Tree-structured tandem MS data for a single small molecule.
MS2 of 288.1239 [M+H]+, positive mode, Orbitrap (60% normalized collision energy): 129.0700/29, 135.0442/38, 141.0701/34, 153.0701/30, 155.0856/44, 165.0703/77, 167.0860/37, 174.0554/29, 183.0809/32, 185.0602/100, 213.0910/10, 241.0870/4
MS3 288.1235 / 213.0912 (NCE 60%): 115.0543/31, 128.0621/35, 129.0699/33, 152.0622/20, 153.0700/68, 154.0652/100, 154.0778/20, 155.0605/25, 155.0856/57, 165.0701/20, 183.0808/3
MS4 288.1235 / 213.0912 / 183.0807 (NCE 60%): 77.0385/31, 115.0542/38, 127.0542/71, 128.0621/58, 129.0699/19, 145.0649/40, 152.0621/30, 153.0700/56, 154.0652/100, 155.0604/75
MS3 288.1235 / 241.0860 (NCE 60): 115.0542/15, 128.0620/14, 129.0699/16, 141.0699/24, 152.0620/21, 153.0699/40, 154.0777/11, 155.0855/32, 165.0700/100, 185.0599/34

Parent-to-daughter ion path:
C16H18NO4+, minus C2H5NO2 gives C14H13O2+, minus CH2O gives C13H11O+
C16H18NO4+, minus CH5NO gives C15H13O3+
1. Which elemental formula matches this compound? C16H17NO4
2. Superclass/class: Organoheterocyclic compounds > Benzazepines
3. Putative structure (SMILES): OC1C=C2C3CN(Cc4cc5c(cc43)OCO5)C2CC1O
4. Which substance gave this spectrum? Hippagine
